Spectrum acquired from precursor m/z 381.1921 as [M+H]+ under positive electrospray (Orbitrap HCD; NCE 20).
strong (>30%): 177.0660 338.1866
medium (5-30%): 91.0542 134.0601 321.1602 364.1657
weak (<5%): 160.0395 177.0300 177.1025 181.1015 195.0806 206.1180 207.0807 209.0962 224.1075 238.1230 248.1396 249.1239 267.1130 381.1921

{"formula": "C21H24N4O3", "smiles": "NC(=O)NCc1ccc(C(=O)NCC2CC(=O)N(Cc3ccccc3)C2)cc1"}
